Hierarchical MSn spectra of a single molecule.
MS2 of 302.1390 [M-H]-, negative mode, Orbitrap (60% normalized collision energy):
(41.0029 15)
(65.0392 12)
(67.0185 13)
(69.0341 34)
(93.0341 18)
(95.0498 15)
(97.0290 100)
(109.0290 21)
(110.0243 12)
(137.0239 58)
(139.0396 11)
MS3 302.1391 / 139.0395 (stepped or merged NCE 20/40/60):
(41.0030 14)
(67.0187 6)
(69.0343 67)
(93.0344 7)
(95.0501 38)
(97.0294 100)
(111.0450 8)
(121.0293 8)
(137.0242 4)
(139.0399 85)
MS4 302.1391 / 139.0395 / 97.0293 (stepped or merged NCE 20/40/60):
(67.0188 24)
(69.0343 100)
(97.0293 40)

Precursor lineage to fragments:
C17H20NO4-, minus C10H13NO gives C7H7O3-, minus C2H2O gives C5H5O2-
Suggest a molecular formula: C17H21NO4
Structure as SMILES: CC(Cc1ccc(O)cc1)NCC(O)c1cc(O)cc(O)c1
What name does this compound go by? fenoterol
